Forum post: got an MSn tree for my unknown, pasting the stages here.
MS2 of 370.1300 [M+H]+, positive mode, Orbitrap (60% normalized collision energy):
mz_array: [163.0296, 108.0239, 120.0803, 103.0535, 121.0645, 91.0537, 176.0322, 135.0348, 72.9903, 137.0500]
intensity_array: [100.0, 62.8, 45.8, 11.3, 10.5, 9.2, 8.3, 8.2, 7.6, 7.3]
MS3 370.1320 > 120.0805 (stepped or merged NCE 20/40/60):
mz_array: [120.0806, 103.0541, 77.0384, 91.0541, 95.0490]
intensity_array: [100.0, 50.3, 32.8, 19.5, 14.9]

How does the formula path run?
C18H17FN5O3+ -(C10H7FN4O3)-> C8H10N+
1. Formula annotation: C18H16FN5O3
2. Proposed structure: COC(=O)C(Cc1ccccc1)NC(=O)c1cc(F)ccc1-n1cnnn1
